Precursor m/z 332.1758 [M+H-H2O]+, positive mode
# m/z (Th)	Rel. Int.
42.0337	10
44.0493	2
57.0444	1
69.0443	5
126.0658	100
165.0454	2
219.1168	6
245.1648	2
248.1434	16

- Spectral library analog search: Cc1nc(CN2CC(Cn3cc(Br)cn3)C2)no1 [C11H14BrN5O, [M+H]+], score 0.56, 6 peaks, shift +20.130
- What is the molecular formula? C21H23N3O2
- Functional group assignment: alcohol, tertiary amine, benzene ring, piperidine
- Report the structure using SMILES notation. Cc1noc(CN2CCC(O)(c3ccc(-c4ccccc4)cc3)CC2)n1
- MS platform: Orbitrap ID-X
- Collision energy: NCE 30
